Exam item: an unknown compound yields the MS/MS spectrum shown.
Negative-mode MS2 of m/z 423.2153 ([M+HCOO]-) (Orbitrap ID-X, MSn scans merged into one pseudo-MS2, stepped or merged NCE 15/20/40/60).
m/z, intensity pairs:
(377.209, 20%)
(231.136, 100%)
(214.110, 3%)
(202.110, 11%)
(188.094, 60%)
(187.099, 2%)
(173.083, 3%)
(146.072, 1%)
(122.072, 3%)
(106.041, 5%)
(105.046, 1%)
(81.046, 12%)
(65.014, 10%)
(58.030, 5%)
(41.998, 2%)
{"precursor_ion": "C22H27N6O3-", "fragments": "377.209 C21H25N6O-, 231.136 C11H15N6-, 202.110 C10H12N5-, 188.094 C9H10N5-, 81.046 C4H5N2-", "neutral_losses": "CH2O2 (formic acid from the adduct) to 377.209", "formula": "C21H26N6O", "rdbe": "12", "smiles": "Cc1nc(NCCNC(=O)CCCc2ccccc2)cc(-n2ccnc2C)n1"}
